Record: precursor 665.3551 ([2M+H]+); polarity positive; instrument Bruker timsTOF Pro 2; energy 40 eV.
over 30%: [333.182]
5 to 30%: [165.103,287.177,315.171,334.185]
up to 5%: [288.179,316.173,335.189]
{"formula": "C18H24N2O4", "rdbe": "8", "groups": "carboxylic acid; amide; benzene ring", "smiles": "CCNC(=O)c1ccc(NC(=O)CC2(C(=O)O)CCCCC2)cc1"}
